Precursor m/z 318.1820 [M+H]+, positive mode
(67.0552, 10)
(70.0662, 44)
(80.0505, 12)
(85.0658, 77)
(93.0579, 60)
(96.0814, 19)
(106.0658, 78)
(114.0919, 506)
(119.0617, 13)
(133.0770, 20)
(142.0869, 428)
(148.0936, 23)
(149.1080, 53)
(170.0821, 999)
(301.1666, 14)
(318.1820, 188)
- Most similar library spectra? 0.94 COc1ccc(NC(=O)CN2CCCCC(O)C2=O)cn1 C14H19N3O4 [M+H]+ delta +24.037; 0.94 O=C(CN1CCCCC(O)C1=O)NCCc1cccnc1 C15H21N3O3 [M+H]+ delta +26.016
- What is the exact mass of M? 317.1739
- Formulas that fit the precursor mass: C12H26F3N3OS (-0.5 ppm), C17H23N3O3 (+2.5 ppm), C12H21F2N7O (-9.0 ppm); 22 CHNOPSFCl formulas within 10 ppm
- Give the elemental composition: C17H23N3O3
- Proposed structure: C1(N(Cc2ccncc2)C(=O)CN2CCCCC(O)C2=O)CC1
- Structure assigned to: N-cyclopropyl-2-(3-hydroxy-2-oxoazepan-1-yl)-N-[(pyridin-4-yl)methyl]acetamide
- Which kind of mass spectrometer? Bruker timsTOF Pro 2
- Energy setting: stepped 20/40/60 eV
- Collision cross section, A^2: 174.5
